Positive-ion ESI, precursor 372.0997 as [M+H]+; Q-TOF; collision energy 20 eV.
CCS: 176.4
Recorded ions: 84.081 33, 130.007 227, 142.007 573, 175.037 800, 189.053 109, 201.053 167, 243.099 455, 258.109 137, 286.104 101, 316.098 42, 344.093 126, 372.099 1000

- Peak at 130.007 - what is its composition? C3H4N3OS+
- Elemental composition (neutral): C16H16F3N3O2S
- From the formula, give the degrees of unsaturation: 9
- Putative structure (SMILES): CC1(Cc2ccc(OC(F)(F)F)cc2)CCCN1C(=O)c1csnn1
